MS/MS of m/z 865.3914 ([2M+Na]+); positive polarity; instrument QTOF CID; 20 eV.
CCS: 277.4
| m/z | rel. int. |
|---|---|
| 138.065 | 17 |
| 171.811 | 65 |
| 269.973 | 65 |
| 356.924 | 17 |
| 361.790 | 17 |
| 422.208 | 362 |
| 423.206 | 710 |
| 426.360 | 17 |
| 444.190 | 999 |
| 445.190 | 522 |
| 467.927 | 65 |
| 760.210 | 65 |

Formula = C24H27N3O4
Smiles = CC(C)c1noc(-c2ccc(NC(=O)C3(OCc4ccccc4)CCOCC3)cc2)n1
